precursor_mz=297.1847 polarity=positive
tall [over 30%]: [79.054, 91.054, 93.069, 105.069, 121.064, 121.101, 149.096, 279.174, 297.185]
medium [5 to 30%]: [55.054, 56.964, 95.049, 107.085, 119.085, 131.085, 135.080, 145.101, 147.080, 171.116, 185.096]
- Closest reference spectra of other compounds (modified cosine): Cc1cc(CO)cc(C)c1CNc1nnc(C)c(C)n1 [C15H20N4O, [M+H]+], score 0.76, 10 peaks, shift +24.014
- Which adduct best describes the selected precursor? [M+H]+
- Neutral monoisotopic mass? 296.1776
- Formula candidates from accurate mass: C20H24O2 (-0.7 ppm), C12H26ClFN4O (-1.7 ppm), C15H25ClN4 (+2.2 ppm), C15H24F4O (+3.7 ppm), C13H21FN6O (+4.5 ppm); 12 CHNOPSFCl formulas within 5 ppm
- Formula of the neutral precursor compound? C20H24O2
- Parent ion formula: C20H25O2+
- Major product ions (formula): 279.174 C20H23O+; 149.096 C10H13O+; 121.101 C9H13+; 121.064 C8H9O+; 105.069 C8H9+; 93.069 C7H9+; 91.054 C7H7+; 79.054 C6H7+
- Which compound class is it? Steroids and steroid derivatives / Androstane steroids
- Structural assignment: C=C1CC2C(CCC3(C)C(=O)CCC23)C2(C)C=CC(=O)C=C12
- Molecule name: Exemestane
- Instrument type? Orbitrap ID-X
- Which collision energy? stepped or merged NCE 20/30/60
